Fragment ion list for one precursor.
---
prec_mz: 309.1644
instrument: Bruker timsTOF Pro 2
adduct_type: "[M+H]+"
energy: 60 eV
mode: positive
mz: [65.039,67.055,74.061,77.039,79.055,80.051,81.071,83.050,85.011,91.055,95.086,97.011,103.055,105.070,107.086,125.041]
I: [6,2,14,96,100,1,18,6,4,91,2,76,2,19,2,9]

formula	C16H24N2O2S
smiles	C1(NC(=O)NCC(C)c2ccsc2)CCOC(C2CC2)C1
